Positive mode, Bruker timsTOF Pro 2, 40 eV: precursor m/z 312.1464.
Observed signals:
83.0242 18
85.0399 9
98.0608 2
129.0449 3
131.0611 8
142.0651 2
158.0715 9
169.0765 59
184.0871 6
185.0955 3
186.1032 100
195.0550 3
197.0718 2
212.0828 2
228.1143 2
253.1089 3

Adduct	[M+H]+
Neutral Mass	311.1382
Precursor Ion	C16H18N5O2+
Fragments	195.0550 C12H7N2O+; 186.1032 C11H12N3+; 184.0871 C11H10N3+; 169.0765 C11H9N2+; 131.0611 C8H7N2+; 129.0449 C8H5N2+; 85.0399 C3H5N2O+; 83.0242 C3H3N2O+
Formula	C16H17N5O2
Rdbe	11
Groups	amide, aniline nitrogen, nitrile, benzene ring, pyrrolidine
Smiles	CC(=O)NC1(c2nc(C)no2)CCN(c2ccc(C#N)cc2)C1
